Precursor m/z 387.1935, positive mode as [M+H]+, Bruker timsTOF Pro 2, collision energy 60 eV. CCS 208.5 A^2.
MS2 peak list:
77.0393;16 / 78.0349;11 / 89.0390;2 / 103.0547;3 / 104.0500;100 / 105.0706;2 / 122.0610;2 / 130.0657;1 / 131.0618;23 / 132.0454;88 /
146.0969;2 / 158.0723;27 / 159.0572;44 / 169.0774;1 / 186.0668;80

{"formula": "C22H22N6O", "groups": "amide, benzene ring, pyrazole", "smiles": "Cc1ccc(C)c(-n2ncc(NC(=O)c3ccc(-n4cncn4)cc3C)c2C)c1", "name": "N-[1-(2,5-dimethylphenyl)-5-methyl-1H-pyrazol-4-yl]-2-methyl-4-(1H-1,2,4-triazol-1-yl)benzamide"}
